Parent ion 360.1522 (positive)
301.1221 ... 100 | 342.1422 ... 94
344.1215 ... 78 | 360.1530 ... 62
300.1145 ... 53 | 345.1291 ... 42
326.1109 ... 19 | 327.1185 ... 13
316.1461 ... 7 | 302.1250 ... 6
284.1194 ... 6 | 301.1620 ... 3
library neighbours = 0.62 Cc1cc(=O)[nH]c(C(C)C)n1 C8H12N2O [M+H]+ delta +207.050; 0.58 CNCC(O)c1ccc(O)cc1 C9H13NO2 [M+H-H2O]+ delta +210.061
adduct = [M+H]+
formula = C20H18BN3O3
rdbe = 14
smiles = COc1c(B(O)O)cccc1-c1nc2ccc3[nH]ncc3c2c2c1CCC2
instrument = Orbitrap ID-X
collision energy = NCE 45
